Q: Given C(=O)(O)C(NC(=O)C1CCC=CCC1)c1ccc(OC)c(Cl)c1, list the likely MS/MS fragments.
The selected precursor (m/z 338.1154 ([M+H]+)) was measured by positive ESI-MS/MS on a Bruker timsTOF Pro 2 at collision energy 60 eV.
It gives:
mz,intensity,formula
67.0554,32,C5H7+
77.0398,18,C6H5+
79.0549,10,C6H7+
80.0631,8,C6H8+
92.0256,4,
93.0709,30,C7H9+
95.0861,100,C7H11+
108.0571,79,
111.0000,6,C6H4Cl+
121.0288,6,
128.0032,16,C6H5ClO+
143.0262,31,C7H8ClO+
149.0241,37,C8H5O3+
164.0474,17,
170.0362,5,C8H9ClNO+
171.0195,26,C8H8ClO2+
Ion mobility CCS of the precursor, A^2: 182.1
